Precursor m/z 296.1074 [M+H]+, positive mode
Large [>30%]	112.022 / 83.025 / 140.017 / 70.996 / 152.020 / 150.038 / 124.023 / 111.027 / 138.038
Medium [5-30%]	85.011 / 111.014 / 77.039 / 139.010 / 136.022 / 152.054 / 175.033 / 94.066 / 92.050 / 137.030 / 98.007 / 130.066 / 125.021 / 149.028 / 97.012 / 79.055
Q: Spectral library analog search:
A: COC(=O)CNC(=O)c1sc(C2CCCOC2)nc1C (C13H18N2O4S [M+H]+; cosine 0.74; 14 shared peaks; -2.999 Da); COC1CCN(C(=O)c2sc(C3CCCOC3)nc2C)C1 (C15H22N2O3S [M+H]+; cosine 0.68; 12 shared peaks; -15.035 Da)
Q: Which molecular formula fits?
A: C13H17N3O3S
Q: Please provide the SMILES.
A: c1(C2CCCOC2)nc(C)c(-c2nc(COC)no2)s1
Q: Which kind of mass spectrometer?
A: Bruker timsTOF Pro 2
Q: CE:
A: 60 eV
Q: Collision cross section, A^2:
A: 170.6
